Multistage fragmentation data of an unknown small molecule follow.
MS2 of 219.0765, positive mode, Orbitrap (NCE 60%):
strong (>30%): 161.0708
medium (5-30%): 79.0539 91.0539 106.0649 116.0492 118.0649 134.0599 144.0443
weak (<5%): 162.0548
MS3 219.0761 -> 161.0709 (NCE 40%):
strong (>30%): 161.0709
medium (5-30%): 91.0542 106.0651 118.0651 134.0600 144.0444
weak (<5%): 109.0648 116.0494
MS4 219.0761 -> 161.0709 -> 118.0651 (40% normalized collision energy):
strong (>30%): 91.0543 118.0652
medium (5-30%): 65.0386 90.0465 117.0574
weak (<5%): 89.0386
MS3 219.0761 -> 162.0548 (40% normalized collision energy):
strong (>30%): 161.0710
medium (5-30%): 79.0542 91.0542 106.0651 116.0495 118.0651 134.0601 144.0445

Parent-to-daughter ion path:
C11H11N2O3+ -(C2H2O2)-> C9H9N2O+ -(CHNO)-> C8H8N+
C11H11N2O3+ -(C2H3NO)-> C9H8NO2+
ADDUCT	[M+H]+
FORMULA	C11H10N2O3
SMILES	C(C(=O)O)n1cnc2c(C)cccc2c1=O
